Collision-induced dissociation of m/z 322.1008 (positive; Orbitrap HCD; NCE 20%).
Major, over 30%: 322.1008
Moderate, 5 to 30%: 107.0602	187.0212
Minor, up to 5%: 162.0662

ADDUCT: [M+H]+
NEUTRAL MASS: 321.0936
FORMULA: C18H15N3OS
FRAGMENTS: 187.0212 C11H7OS+, 162.0662 C8H8N3O+, 107.0602 C6H7N2+
SMILES: O=C(c1ccc(-c2ccsc2)cc1)N1CCc2ncncc2C1
